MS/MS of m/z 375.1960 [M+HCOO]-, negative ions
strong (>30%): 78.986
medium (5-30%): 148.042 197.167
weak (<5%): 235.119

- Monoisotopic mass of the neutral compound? 330.1977
- Empirical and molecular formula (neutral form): C16H30N2O3S
- Sum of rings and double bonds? 3
- Which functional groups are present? sulfone, urea, pyrrolidine
- Annotation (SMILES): CCC1(CC)CCC(NC(=O)N2CCC(S(C)(=O)=O)C2)CC1
- Instrument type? Bruker timsTOF Pro 2
- Energy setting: 40 eV
- Collision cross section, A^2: 193.7
